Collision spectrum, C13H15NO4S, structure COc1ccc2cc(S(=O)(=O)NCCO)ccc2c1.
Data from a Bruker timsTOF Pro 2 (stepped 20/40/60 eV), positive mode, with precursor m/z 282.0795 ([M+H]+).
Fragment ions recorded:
88.031 : 3%
114.047 : 43%
127.055 : 13%
128.063 : 19%
142.042 : 55%
145.065 : 9%
157.065 : 100%
173.059 : 19%
221.028 : 13%
